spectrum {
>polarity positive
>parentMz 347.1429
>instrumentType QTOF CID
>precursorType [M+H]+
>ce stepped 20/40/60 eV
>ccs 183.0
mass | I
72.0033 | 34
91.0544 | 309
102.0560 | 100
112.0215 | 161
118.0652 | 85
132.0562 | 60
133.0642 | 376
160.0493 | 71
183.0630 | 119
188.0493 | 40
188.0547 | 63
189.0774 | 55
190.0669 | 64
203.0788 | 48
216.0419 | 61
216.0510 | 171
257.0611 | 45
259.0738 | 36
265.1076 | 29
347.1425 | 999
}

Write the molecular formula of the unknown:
C18H22N2O3S
Any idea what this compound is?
3-[1-(2-benzyl-4-methyl-1,3-thiazol-5-yl)-N-ethylformamido]-2-methylpropanoic acid
Identify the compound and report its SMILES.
CCN(CC(C)C(=O)O)C(=O)c1sc(Cc2ccccc2)nc1C
